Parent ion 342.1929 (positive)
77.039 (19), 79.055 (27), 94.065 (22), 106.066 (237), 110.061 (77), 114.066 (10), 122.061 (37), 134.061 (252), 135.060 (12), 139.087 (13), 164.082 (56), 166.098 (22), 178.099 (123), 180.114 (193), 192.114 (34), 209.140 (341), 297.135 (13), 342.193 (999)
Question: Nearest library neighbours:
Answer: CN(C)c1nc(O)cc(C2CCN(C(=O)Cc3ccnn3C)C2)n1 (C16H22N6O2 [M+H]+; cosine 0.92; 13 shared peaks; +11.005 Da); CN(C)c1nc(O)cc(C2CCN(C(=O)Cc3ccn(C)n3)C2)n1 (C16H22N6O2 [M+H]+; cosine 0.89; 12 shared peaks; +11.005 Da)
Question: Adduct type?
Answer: [M+H]+
Question: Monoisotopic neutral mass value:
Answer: 341.1852
Question: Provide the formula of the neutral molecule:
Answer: C18H23N5O2
Question: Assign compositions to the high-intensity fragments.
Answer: 209.140 C10H17N4O+, 134.061 C8H8NO+, 106.066 C7H8N+
Question: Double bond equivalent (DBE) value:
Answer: 10
Question: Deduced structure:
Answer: Cc1ccncc1CC(=O)N1CCC(c2cc(O)nc(N(C)C)n2)C1
Question: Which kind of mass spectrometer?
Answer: Bruker timsTOF Pro 2
Question: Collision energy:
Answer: stepped 20/40/60 eV
Question: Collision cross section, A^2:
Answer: 179.1
